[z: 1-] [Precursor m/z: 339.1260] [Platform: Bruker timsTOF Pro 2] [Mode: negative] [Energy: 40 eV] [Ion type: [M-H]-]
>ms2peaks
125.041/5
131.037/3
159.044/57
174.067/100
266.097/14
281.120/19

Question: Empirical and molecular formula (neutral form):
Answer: C18H17FN4O2
Question: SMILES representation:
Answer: O(CC(=O)Nc1ccc(C)c(F)c1)c1ccc(-c2ncnn2C)cc1
